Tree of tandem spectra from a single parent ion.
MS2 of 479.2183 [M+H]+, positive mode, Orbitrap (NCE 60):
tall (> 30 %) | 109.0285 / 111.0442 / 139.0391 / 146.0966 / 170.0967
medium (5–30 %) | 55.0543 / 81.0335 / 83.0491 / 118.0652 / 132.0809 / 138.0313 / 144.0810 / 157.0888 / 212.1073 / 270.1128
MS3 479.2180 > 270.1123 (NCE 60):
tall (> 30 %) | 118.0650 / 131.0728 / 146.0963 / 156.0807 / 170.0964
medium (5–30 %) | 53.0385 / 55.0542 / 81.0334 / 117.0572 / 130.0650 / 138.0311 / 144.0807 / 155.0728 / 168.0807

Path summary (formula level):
C27H31N2O6+ -(C11H15NO3)-> C16H16NO3+
Molecular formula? C27H30N2O6
Enter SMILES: COc1ccc(CCNC(=O)COc2coc(CN3c4ccccc4CC3C)cc2=O)cc1OC
